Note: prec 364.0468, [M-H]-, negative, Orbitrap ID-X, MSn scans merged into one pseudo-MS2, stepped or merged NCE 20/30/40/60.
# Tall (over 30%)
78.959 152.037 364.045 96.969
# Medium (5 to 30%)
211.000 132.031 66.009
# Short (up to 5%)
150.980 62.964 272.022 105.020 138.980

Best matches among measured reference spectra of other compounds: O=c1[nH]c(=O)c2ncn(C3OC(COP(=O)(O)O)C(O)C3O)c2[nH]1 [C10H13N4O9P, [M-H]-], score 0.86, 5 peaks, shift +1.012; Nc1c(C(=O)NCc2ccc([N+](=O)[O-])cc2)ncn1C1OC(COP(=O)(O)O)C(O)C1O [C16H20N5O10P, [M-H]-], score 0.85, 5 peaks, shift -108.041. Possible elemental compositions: C11H13ClFN5O6 (+0.7 ppm), C20H15NO2S2 (-0.9 ppm), C10H13FN5O7P (+1.1 ppm), C8H15F3N5O4PS (+1.7 ppm), C9H18ClFN3O7P (-3.9 ppm); 66 CHNOPSFCl formulas within 5 ppm. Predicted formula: C10H13FN5O7P. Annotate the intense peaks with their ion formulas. 152.037 C5H3FN5-; 96.969 H2O4P-; 78.959 O3P-. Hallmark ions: 96.969 = dihydrogen phosphate, 78.959 = metaphosphate. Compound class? Nucleosides, nucleotides, and analogues > Purine nucleotides > Purine ribonucleotides. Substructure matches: alcohol, phosphate, imidazole, pyrimidine, aryl fluoride. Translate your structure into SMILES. Nc1nc(F)nc2c1ncn2C1OC(COP(=O)(O)O)C(O)C1O. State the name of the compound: fludarabine phosphate.
